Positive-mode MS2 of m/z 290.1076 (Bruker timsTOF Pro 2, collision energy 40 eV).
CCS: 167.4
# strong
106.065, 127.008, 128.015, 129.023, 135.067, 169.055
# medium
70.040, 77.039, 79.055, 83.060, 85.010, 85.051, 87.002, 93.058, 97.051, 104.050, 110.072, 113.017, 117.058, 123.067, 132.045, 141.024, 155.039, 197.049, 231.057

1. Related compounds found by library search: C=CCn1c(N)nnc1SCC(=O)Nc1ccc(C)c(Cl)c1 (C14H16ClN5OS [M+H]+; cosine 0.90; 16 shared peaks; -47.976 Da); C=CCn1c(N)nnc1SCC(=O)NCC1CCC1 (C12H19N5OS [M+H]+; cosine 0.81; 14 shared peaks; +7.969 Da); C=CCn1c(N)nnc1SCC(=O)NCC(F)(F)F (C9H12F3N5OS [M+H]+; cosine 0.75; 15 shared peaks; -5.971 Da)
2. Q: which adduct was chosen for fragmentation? [M+H]+
3. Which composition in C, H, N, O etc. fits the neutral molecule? C13H15N5OS
4. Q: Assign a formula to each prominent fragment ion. 197.049 C7H9N4OS+; 169.055 C6H9N4S+; 155.039 C5H7N4S+; 132.045 C8H6NO+; 129.023 C3H5N4S+; 127.008 C3H3N4S+; 110.072 C5H8N3+; 106.065 C7H8N+
5. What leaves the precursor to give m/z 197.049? C6H7N
6. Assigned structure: c1(N)nnc(SCC(=O)Nc2ccccc2)n1CC=C
